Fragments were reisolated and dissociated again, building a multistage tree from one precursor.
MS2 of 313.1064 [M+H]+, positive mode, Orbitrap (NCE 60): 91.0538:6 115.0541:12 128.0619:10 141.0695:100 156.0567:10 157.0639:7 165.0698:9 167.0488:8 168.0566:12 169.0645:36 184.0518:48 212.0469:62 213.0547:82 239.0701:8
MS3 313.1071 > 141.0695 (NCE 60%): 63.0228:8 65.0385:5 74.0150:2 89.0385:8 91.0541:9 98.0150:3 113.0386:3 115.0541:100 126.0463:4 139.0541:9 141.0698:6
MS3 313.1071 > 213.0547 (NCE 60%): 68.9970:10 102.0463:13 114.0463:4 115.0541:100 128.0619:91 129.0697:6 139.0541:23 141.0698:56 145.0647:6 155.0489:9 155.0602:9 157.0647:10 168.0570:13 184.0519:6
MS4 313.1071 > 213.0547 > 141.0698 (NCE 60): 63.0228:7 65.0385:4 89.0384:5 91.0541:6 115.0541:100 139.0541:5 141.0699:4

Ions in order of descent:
C18H17O5+ -(C5H8O2)-> C13H9O3+
- Formula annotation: C18H16O5
- Putative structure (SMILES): CCOC(=O)C(C)Oc1ccc2c(c1)oc(=O)c1ccccc12
